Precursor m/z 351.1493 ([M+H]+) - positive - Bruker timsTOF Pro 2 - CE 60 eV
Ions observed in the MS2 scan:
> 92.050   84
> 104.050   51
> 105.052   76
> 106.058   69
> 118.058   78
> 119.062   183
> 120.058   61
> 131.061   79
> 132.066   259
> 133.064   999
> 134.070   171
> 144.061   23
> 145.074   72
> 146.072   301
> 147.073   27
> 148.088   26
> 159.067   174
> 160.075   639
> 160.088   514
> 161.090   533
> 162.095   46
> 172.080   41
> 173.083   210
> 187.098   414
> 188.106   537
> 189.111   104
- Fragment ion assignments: 187.098 C10H11N4+, 160.088 C9H10N3+, 146.072 C8H8N3+
- The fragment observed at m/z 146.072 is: C8H8N3+
- Product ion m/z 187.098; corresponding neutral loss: C6H12O3S
- Based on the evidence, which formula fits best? C16H22N4O3S
- IHD? 8
- SMILES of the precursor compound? CCn1cnnc1-c1cccc(NS(=O)(=O)CC2CCCCO2)c1
- Name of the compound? N-[3-(4-ethyl-4H-1,2,4-triazol-3-yl)phenyl]-1-(oxan-2-yl)methanesulfonamide
